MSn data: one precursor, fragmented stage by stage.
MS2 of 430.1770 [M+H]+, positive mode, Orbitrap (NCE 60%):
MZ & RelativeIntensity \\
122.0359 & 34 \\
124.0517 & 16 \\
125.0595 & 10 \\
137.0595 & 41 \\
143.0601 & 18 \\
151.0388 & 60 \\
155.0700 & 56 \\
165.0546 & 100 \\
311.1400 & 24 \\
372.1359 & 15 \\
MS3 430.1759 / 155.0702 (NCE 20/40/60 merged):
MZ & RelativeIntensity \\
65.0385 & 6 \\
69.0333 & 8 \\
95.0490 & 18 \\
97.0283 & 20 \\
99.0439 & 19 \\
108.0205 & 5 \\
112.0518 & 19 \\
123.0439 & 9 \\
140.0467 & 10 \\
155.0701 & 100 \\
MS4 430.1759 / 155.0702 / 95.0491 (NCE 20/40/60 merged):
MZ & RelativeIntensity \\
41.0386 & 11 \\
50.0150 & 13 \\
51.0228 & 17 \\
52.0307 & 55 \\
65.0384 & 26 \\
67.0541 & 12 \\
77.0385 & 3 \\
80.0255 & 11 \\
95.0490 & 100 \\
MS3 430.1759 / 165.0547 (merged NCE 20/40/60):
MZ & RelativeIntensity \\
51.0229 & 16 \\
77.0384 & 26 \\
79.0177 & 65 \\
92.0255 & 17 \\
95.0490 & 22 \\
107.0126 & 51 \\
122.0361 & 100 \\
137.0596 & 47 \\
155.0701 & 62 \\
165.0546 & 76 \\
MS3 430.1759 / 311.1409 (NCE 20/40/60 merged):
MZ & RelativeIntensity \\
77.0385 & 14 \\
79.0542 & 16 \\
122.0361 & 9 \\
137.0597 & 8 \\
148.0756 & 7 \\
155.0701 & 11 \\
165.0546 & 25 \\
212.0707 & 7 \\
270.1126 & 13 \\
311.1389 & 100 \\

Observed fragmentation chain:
C25H24N3O4+, minus C16H15N3O gives C9H9O3+
Q: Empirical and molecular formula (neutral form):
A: C25H23N3O4
Q: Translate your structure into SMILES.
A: COc1cc(OC)cc(C(=O)Nc2ccc(-n3c(C)nc4ccccc4c3=O)cc2C)c1
